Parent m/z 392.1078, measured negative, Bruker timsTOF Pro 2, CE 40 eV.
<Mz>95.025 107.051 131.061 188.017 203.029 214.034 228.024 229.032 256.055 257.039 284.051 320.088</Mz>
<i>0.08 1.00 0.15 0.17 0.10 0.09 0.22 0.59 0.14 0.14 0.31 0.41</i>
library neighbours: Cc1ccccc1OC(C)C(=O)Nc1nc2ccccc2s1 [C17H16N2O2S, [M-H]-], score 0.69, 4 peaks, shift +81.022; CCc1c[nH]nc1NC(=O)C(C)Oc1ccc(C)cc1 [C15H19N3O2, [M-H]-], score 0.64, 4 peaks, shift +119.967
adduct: [M-H]-
candidate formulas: C21H19N3O3S (+0.9 ppm), C17H18F2N5O2P (-3.9 ppm), C16H25FNO5PS (-6.2 ppm), C18H20ClF4NO2 (+8.2 ppm); 147 CHNOPSFCl formulas within 10 ppm
formula: C21H19N3O3S
smiles: Cc1cccc(OC(C)C(=O)Nc2nc(-c3ccc4c(c3)CC(=O)N4)cs2)c1
